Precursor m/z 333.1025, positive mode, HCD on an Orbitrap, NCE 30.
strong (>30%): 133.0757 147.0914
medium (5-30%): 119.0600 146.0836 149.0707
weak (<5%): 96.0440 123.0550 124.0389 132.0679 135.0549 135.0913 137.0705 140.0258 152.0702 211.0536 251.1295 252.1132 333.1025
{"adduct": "[M+H]+", "formula": "C15H16N4O3S", "smiles": "CN1c2ccccc2N(CCNC(=O)c2ccccn2)S1(=O)=O"}
